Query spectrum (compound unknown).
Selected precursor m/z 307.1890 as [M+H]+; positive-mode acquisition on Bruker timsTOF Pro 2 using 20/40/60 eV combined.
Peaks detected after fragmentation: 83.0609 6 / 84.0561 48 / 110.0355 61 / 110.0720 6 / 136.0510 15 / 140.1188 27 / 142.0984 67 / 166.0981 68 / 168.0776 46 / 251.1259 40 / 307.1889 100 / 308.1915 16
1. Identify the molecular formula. C14H22N6O2
2. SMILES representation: COCCn1cc(NC(=O)Nc2ccnn2CC(C)C)cn1
